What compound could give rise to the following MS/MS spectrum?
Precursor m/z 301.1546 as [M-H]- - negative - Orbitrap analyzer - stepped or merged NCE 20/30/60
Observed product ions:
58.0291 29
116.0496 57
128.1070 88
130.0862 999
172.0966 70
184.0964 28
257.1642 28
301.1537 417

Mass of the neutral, [M-H]- basis: 301.1546 + 1.0073 = 302.1619 Da
At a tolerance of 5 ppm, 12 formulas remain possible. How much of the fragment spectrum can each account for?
C11H23N6O2P -0.4 ppm, 90%
C17H22N2O3 -3.9 ppm, 100%
C8H24FN6O3P -4.2 ppm, 96%
Looks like C17H22N2O3 is the answer: fragments fit, -3.9 ppm, RDBE 8.
Product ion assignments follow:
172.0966 C8H14NO3-, loss of C9H7N
130.0862 C6H12NO2-, loss of C11H9NO
128.1070 C7H14NO-, loss of C10H7NO2
116.0496 C8H6N-, loss of C9H15NO3
Fragment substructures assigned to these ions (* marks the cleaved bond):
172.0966 *CC(=O)NC(CCCC)C(=O)O
130.0862 *NC(CCCC)C(=O)O
128.1070 *CC(=O)NC(*)CCCC
116.0496 *c1c[nH]c2ccccc12
The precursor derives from N-[3-(1H-indol-3-yl)propanoyl]norleucine (C17H22N2O3), SMILES C(CC)CC(NC(=O)CCc1c[nH]c2ccccc12)C(=O)O.
